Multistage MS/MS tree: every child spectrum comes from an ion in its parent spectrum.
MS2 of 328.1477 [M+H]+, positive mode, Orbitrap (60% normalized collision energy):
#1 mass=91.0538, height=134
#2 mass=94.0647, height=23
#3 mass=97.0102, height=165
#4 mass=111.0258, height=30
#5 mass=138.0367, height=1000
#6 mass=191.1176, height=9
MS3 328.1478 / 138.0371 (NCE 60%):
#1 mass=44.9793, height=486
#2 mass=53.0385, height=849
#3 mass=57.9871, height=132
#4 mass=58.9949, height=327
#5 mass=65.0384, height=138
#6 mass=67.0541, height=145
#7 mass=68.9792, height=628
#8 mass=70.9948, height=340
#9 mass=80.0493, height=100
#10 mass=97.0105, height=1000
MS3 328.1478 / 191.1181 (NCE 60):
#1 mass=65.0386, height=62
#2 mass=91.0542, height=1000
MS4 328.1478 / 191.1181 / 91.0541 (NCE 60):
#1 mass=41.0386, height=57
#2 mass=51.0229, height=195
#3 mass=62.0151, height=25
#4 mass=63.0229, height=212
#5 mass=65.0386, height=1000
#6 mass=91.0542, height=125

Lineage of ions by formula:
C18H22N3OS+, minus C11H14N2O gives C7H8NS+
C18H22N3OS+, minus C7H7NS gives C11H15N2O+, minus C4H8N2O gives C7H7+
FORMULA	C18H21N3OS
SMILES	C1Cc2nc(CN3CCN(Cc4ccccc4)C(=O)C3)sc2C1
